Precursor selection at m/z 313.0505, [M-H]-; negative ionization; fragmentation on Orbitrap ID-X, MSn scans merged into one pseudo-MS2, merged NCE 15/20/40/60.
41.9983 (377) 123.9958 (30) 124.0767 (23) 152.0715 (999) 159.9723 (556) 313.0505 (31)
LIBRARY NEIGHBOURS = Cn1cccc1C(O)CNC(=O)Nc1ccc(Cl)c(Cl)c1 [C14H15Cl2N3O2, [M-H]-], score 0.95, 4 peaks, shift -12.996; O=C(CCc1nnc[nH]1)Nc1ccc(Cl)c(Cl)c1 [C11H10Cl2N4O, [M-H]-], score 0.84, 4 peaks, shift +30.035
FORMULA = C14H16Cl2N2O2
DIAGNOSTIC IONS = 41.9983 = cyanate
GROUPS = amide, benzene ring, aryl chloride
SMILES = N(C(=O)C1CCCCC1C(N)=O)c1ccc(Cl)c(Cl)c1
NAME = Lu AF21934
